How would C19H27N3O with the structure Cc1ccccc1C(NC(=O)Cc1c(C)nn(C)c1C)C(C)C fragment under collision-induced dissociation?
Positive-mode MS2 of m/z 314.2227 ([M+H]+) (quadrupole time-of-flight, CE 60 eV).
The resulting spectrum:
STRONG [over 30%]	82.0653 [C5H8N+]	105.0702 [C8H9+]	123.0921 [C7H11N2+]
MEDIUM [5 to 30%]	68.0497 [C4H6N+]	77.0388 [C6H5+]	79.0544 [C6H7+]	91.0544 [C7H7+]	103.0546 [C8H7+]	109.0762 [C6H9N2+]
Ion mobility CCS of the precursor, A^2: 183.4
